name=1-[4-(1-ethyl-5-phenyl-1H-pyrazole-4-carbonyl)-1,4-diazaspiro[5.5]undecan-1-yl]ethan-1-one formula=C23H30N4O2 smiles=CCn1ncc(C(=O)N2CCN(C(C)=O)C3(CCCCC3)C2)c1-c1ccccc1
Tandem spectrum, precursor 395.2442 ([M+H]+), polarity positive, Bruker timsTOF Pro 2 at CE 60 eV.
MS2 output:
strong (>30%): 171.056
medium (5-30%): 199.087 144.045 116.050
weak (<5%): 77.039 128.050 130.029 115.055
CCS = 195.9
